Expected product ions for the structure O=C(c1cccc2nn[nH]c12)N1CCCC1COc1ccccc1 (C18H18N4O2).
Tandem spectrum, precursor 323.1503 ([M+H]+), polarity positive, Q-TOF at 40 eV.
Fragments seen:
- Dominant (>30%): 146.0355 [C7H4N3O+]
- Intermediate (5-30%): 84.0815 [C5H10N+], 90.0344 [C6H4N+], 118.0297, 229.1091 [C12H13N4O+]
- Minor (<5%): 201.1027
Ion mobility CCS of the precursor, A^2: 176.1
